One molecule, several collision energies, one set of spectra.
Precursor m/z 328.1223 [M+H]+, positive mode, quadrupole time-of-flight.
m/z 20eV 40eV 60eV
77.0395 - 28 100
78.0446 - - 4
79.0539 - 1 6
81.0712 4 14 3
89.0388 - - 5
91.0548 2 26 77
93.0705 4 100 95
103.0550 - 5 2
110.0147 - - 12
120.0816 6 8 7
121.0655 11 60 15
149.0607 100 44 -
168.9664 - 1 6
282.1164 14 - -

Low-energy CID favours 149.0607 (C9H9O2+), whereas high-energy CID favours 77.0395 (C6H5+).
{"formula": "C15H21NO5S", "smiles": "C(C1CCCCO1)S(=O)(=O)NC(C(=O)O)c1cccc(C)c1", "name": "2-(3-methylphenyl)-2-[(oxan-2-yl)methanesulfonamido]acetic acid"}
